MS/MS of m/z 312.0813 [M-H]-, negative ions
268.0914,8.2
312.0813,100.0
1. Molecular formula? C16H15N3O2S
2. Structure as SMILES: Cc1nc(Nc2ccc(C(=O)O)cc2)c2c(C)c(C)sc2n1
3. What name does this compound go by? 4-[(2,5,6-trimethylthieno[2,3-d]pyrimidin-4-yl)amino]benzoic acid
4. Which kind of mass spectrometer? Orbitrap ID-X
5. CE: NCE 20
